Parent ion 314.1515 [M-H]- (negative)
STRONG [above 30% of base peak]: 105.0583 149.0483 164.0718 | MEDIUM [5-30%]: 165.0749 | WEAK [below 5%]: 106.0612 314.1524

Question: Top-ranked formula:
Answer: C17H21N3O3
Question: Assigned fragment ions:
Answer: 164.0718 C9H10NO2-; 149.0483 C8H7NO2-; 105.0583 C7H7N-
Question: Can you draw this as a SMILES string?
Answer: COC(=O)c1ccc(C)c(NCc2ccc(C(=O)N(C)C)[nH]2)c1
Question: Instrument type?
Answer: Bruker timsTOF Pro 2
Question: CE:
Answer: 20/40/60 eV combined
Question: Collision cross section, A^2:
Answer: 184.7
